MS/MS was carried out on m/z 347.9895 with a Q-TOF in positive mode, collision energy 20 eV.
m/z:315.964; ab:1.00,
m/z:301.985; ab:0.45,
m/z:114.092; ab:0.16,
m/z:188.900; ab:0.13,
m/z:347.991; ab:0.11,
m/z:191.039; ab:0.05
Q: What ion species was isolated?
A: [M+H]+
Q: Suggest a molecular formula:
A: C12H14BrNO4S
Q: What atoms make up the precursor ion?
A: C12H15BrNO4S+
Q: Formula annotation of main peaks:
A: 315.964 C11H11BrNO3S+, 301.985 C11H13BrNO2S+, 188.900 C5H2BrOS+, 114.092 C6H12NO+
Q: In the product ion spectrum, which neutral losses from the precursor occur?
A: CH4O (methanol) to 315.964; CH2O2 (formic acid (or H2O + CO)) to 301.985
Q: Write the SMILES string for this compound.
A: COCC1(C(=O)O)CCCN1C(=O)c1cc(Br)cs1
Q: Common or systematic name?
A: 1-(4-bromothiophene-2-carbonyl)-2-(methoxymethyl)pyrrolidine-2-carboxylic acid
